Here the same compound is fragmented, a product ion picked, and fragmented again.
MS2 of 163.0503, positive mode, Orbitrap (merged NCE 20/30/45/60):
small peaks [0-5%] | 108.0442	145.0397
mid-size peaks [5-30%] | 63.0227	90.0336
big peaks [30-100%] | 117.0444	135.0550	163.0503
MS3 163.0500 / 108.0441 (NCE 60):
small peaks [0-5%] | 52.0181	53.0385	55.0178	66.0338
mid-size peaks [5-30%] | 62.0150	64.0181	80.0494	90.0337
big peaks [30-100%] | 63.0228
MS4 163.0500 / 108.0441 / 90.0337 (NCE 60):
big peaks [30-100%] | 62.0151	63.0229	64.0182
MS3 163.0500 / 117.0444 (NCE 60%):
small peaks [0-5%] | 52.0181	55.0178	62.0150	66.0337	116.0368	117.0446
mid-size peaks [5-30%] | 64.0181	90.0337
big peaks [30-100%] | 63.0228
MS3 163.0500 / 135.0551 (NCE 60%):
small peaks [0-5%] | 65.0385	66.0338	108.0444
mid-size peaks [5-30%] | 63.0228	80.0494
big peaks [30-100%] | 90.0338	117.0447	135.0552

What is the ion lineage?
C8H7N2O2+, minus C2HNO gives C6H6NO+, minus H2O gives C6H4N+
C8H7N2O2+, minus CH2O2 gives C7H5N2+
C8H7N2O2+, minus CO gives C7H7N2O+
Q: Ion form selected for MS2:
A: [M+H]+
Q: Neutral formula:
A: C8H6N2O2
Q: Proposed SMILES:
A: O=C(O)c1ccc2[nH]ccc2n1
